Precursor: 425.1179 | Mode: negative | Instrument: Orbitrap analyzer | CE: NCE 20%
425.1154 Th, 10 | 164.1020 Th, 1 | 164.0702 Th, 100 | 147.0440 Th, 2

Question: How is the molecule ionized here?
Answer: [M-H]-
Question: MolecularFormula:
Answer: C22H22N2O5S
Question: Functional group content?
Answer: carboxylic acid, amide, methoxy, benzene ring, thiazole
Question: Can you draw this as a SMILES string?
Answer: O=C(Cc1csc(-c2ccc(OC)c(OC)c2)n1)NC(Cc1ccccc1)C(=O)O
